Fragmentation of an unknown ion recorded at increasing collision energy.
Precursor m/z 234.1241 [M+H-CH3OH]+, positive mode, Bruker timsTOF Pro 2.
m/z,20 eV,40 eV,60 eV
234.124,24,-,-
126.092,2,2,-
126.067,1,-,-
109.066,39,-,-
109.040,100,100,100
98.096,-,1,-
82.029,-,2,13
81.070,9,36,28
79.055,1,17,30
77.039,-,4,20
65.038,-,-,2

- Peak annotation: 109.066 C7H9O+, 109.040 C5H5N2O+, 82.029 C4H4NO+, 81.070 C6H9+, 79.055 C6H7+, 77.039 C6H5+
- Assigned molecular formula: C13H19N3O3
- Which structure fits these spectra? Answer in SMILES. COC(=O)C1CCCCC1NC(=O)c1cn[nH]c1C
